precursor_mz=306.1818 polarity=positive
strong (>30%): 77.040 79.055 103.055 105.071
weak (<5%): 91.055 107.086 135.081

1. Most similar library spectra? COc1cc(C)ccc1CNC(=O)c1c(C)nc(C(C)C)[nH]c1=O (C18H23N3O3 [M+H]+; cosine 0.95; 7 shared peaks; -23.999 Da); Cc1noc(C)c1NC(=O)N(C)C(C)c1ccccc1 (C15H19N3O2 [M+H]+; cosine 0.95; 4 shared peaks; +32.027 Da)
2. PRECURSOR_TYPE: [M+H]+
3. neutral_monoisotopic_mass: 305.1739
4. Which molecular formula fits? C16H23N3O3
5. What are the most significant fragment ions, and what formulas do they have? 105.071 C8H9+, 79.055 C6H7+, 77.040 C6H5+
6. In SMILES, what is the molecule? COc1ccc(C)cc1CN(C)CC(=O)N1CCNC(=O)C1
7. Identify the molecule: 4-(2-{[(2-methoxy-5-methylphenyl)methyl](methyl)amino}acetyl)piperazin-2-one
8. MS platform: Bruker timsTOF Pro 2
9. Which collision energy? 60 eV
10. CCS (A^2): 171.8
